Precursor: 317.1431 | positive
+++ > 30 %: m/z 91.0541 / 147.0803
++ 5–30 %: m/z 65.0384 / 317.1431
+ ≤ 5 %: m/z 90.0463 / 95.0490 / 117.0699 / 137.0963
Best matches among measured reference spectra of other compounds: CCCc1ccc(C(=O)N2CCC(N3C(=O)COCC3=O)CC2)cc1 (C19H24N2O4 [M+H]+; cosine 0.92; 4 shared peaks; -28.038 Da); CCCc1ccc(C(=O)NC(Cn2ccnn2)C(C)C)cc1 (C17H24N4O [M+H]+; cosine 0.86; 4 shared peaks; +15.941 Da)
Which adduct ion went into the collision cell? [M+H]+
What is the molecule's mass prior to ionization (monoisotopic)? 316.1358
Composition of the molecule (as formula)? C16H20N4OS
Can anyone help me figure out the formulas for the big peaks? 147.0803 C10H11O+, 91.0541 C7H7+
Do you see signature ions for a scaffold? 91.0541 = benzyl/tropylium
Which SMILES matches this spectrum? CCCc1ccc(C(=O)N2CCN(c3cnsn3)CC2)cc1
MS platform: Orbitrap ID-X, MSn scans merged into one pseudo-MS2
Which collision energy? NCE 15/20/30/40/60 merged
